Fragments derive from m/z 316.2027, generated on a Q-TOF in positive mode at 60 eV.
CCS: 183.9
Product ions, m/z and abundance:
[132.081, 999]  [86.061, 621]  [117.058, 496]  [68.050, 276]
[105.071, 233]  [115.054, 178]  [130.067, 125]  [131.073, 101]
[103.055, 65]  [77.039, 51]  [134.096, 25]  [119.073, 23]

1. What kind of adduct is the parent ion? [M+H]+
2. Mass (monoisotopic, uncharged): 315.1947
3. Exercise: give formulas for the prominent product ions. 132.081 C9H10N+, 131.073 C9H9N+, 130.067 C9H8N+, 117.058 C8H7N+, 115.054 C9H7+, 105.071 C8H9+, 86.061 C4H8NO+, 68.050 C4H6N+
4. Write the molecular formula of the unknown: C18H25N3O2
5. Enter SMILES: O=C(C1CC(O)CN1)N1CCc2c(CN3CCCC3)cccc21
